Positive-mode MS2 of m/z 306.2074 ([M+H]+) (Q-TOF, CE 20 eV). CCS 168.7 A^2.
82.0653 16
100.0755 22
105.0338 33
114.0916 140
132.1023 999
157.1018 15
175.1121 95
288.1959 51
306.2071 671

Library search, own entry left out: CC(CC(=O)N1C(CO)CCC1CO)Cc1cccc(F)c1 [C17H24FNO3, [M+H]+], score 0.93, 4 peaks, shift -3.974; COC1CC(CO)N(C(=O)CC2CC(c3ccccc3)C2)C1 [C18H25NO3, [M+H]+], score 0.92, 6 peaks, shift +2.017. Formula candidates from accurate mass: C18H27NO3 (+3.4 ppm), C15H31NO3S (-7.7 ppm), C11H24FN7O2 (+8.4 ppm); 10 CHNOPSFCl formulas within 10 ppm. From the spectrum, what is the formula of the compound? C18H27NO3. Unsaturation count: 6. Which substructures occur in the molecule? amide; alcohol; methoxy; benzene ring; pyrrolidine. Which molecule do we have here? 1-[(2S,4S)-2-(hydroxymethyl)-4-methoxypyrrolidin-1-yl]-4-methyl-4-phenylpentan-1-one. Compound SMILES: COC1CC(CO)N(C(=O)CCC(C)(C)c2ccccc2)C1.
